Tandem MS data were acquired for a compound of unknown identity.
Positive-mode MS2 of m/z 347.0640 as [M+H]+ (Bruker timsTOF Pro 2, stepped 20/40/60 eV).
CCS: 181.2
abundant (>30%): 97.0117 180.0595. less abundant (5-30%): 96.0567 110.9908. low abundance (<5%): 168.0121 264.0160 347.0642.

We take [M+H]+, so the intact neutral weighs 347.0640 - 1.0073 = 346.0567 Da.
Taking C15H14N4O2S2 from the 127 candidates at 10 ppm (+2.6 ppm error, RDBE 11).
Can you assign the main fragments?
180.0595 C8H10N3S+, loss of C7H5NO2S
110.9908 C5H3OS+, loss of C10H12N4OS
97.0117 C5H5S+, loss of C10H10N4O2S
96.0567 C4H6N3+, loss of C11H9NO2S2
Cleaved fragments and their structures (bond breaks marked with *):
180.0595 *Nc1ccnn1Cc1ccsc1
110.9908 *C(=O)c1ccsc1
97.0117 *Cc1ccsc1
96.0567 *Cn1nccc1N*
Record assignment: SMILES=O=C(CNC(=O)c1ccsc1)Nc1ccnn1Cc1ccsc1; formula=C15H14N4O2S2
